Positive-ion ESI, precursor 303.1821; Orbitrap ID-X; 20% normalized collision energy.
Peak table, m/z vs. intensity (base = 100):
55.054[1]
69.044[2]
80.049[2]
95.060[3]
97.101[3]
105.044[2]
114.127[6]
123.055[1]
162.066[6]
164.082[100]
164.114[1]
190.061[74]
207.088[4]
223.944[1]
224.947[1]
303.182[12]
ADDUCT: [M+H]+
FORMULA: C16H22N4O2
SMILES: Cc1nc(Cn2cccc2C(=O)NC2CCCCCC2)no1
